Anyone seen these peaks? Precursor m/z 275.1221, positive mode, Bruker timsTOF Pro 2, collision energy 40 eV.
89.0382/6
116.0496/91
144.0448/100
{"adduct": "[M+H]+", "candidate_formulas": "C10H21F2O4P (+1.0 ppm), C12H16F6 (-2.9 ppm), C15H18N2OS (+3.1 ppm), C7H14F4N6O (-6.2 ppm), C17H16F2O (-7.7 ppm); 26 CHNOPSFCl formulas within 10 ppm", "formula": "C15H18N2OS", "fragments": "144.0448 C9H6NO+, 116.0496 C8H6N+", "rdbe": "8", "groups": "amide, thioether, benzene ring, indole", "smiles": "CC1(C)CN(C(=O)c2cccc3[nH]ccc23)CCS1"}
